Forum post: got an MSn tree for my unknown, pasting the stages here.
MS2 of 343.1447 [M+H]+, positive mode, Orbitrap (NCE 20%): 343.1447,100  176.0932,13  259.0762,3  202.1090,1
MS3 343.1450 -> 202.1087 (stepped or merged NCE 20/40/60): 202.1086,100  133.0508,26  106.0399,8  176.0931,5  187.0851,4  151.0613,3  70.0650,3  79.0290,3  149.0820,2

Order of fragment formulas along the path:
C15H19N8S+ -(C5H7N3S)-> C10H12N5+
Top-ranked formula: C15H18N8S
Give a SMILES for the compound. Cn1cnc2c(N3CCN(c4nc(C5CC5)ns4)CC3)ncnc21
